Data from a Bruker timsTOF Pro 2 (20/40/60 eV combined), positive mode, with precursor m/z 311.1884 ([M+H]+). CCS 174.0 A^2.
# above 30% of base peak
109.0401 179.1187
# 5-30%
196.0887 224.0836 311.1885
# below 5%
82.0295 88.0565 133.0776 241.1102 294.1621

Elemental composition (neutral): C15H23FN4O2
Structure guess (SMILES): CCC(CC)n1ncc(C(=O)N2CC(F)CC2C(N)=O)c1C
Proper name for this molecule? (2S,4R)-4-fluoro-1-[5-methyl-1-(pentan-3-yl)-1H-pyrazole-4-carbonyl]pyrrolidine-2-carboxamide
